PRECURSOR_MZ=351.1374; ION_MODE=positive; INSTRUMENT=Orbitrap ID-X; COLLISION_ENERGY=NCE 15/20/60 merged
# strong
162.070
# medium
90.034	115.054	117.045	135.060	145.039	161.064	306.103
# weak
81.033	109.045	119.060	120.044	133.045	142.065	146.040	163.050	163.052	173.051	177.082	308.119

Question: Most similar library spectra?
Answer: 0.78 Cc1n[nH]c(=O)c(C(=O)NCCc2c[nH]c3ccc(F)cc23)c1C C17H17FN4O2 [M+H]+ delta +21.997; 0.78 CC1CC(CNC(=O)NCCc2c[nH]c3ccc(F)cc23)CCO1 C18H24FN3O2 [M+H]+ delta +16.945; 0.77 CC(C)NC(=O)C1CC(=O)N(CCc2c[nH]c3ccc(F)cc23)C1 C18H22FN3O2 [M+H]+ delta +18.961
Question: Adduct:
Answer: [M+H]+
Question: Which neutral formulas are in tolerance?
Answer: C9H24ClFN6O3S (-0.5 ppm), C12H25F3N2O2S2 (-2.4 ppm), C18H15FN6O (+2.8 ppm), C14H23FN2O5S (-3.0 ppm); 44 CHNOPSFCl formulas within 5 ppm
Question: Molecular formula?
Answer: C18H15FN6O
Question: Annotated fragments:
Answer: 161.064 C10H8FN+; 115.054 C9H7+; 90.034 C6H4N+
Question: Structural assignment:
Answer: O=C(NCCc1c[nH]c2ccc(F)cc12)c1ccccc1-n1cnnn1
